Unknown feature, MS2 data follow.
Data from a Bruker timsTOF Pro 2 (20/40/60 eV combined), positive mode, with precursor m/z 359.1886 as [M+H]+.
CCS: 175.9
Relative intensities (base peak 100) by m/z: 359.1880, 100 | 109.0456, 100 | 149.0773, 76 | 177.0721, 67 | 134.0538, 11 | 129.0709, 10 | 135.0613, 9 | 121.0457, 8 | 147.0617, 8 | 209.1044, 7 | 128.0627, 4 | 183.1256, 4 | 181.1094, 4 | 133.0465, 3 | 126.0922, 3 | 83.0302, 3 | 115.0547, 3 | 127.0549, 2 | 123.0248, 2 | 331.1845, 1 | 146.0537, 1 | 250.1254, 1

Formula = C19H23FN4O2
Smiles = C1(Cc2ccc(F)cc2)(C(=O)N2CC(OC)C(c3cn(C)nn3)C2)CC1
